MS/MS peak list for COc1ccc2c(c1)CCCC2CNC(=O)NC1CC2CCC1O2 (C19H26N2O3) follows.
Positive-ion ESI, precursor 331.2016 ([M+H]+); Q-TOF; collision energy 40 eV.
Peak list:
(218.118 2) [C13H16NO2+] | (175.113 100) [C12H15O+] | (160.089 12) [C11H12O+] | (147.080 9) [C10H11O+] | (146.073 6) [C10H10O+] | (145.067 2) [C10H9O+] | (143.086 3) [C11H11+] | (133.065 4) [C9H9O+] | (121.065 7) [C8H9O+] | (116.050 10) | (114.092 31) [C6H12NO+] | (105.070 2) [C8H9+] | (97.065 14) [C6H9O+] | (96.081 6) [C6H10N+] | (79.054 14) [C6H7+] | (77.039 3) [C6H5+] | (72.045 3) [C3H6NO+]
Ion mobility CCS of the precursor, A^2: 179.3
